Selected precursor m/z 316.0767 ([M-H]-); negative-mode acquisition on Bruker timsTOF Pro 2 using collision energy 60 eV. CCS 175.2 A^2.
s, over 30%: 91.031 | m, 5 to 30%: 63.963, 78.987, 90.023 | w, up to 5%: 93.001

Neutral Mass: 317.0834
Precursor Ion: C15H14N3O3S-
Fragments: 91.031 C5H3N2-, 78.987 CH3O2S-, 63.963 O2S-
Formula: C15H15N3O3S
Rdbe: 10
Groups: amide, nitrile, benzene ring
Smiles: CS(=O)(=O)CC(NC(=O)c1cc(C#N)c[nH]1)c1ccccc1
